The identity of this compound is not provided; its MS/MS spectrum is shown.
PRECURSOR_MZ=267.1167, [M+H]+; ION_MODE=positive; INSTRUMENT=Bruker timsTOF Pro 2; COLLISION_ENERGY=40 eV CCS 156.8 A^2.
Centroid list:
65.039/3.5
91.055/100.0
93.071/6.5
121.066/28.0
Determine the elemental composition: C13H18N2O2S. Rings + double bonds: 6. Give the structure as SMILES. COc1ccccc1CN(C)C(=O)C1CSCN1.
